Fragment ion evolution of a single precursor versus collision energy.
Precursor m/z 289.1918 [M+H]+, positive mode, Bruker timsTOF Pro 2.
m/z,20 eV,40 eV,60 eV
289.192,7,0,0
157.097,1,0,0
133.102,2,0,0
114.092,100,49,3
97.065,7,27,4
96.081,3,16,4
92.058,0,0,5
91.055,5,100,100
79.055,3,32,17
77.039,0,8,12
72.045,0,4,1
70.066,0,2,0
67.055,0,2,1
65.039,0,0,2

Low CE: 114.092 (C6H12NO+) most intense. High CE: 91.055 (C7H7+) most intense.
fragments	114.092 C6H12NO+, 97.065 C6H9O+, 96.081 C6H10N+, 91.055 C7H7+, 79.055 C6H7+, 77.039 C6H5+
formula	C17H24N2O2
smiles	CCCC(NC(=O)NC1CC2CCC1O2)c1ccccc1
